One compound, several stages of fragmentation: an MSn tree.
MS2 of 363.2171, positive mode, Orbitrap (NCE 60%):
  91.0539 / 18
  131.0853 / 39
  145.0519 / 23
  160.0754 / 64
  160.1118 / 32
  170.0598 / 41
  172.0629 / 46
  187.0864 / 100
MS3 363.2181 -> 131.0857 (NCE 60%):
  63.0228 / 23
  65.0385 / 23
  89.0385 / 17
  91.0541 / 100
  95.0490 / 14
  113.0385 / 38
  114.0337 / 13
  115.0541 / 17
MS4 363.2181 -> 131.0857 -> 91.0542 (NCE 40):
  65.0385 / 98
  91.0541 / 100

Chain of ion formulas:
C22H27N4O+ -(C12H16N4O)-> C10H11+ -(C3H4)-> C7H7+
Q: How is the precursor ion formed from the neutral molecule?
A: [M+H]+
Q: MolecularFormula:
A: C22H26N4O
Q: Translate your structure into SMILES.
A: COc1ccc(-c2[nH]ncc2CN2CC(CN)C(c3ccccc3)C2)cc1
